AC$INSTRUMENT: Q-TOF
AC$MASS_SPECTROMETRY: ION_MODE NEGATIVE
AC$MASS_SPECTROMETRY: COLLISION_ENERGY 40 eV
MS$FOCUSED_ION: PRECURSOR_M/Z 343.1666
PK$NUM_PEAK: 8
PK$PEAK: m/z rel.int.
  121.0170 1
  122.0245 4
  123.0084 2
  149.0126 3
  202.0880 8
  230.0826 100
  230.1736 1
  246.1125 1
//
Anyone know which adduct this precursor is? [M-H]-
Possible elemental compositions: C10H26FN6O4P (+0.5 ppm), C19H24N2O4 (+0.8 ppm), C9H23ClF2N10 (-7.3 ppm); 52 CHNOPSFCl formulas within 10 ppm
Based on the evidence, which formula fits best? C19H24N2O4
Write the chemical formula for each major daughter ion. 230.0826 C13H12NO3-, 202.0880 C12H12NO2-
Report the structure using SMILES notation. COc1ccc(NC(=O)C2C3CCCC32)cc1OCC(=O)NC1CC1
